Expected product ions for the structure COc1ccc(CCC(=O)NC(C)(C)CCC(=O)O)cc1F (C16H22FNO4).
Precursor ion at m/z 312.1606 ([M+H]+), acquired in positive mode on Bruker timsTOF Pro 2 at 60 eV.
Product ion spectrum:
139.0559 Th, 1000 / 77.0395 Th, 183 / 105.0341 Th, 130 / 96.0377 Th, 80 / 109.0457 Th, 64 / 124.0324 Th, 53 / 114.0920 Th, 43 / 97.0654 Th, 33
Ion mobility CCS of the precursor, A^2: 172.7
